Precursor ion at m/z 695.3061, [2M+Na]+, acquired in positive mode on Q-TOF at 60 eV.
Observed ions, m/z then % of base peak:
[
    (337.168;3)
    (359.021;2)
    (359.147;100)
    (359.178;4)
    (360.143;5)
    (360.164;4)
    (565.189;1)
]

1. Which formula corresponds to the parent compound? C19H20N4O2
2. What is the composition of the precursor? C38H40N8NaO4+
3. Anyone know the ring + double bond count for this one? 12
